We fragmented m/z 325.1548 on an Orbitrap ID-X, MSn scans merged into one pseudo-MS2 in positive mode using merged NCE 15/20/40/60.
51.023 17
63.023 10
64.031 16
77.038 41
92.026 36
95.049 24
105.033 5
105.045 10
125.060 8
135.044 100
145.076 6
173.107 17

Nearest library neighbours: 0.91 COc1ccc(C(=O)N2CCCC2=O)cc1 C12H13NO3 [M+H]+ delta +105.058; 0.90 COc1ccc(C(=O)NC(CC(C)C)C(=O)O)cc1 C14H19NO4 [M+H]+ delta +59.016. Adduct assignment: [M+H]+. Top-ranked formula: C19H20N2O3. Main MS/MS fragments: 135.044 C8H7O2+, 92.026 C6H4O+, 77.038 C6H5+. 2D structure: CCC1=NN(C(=O)c2ccc(OC)cc2)C(O)(c2ccccc2)C1. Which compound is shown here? 3-ethyl-1-(4-methoxybenzoyl)-5-phenyl-4,5-dihydro-1H-pyrazol-5-ol.
